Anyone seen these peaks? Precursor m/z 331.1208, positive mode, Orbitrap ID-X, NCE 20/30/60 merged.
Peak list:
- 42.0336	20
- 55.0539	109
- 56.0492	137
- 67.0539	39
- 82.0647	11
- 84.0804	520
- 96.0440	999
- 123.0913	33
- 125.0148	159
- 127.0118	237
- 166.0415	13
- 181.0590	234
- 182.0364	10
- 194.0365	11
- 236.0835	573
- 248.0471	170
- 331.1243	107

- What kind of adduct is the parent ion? [M+H]+
- exact_mass_neutral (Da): 330.1135
- Assignment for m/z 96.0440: C5H6NO+
- What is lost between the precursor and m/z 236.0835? C5H5NO
- What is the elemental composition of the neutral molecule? C18H19ClN2O2
- Hydrogen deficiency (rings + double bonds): 10
- Give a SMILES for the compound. O=C(Cc1ccc(Cl)cc1)N1CCC(Oc2ccncc2)CC1
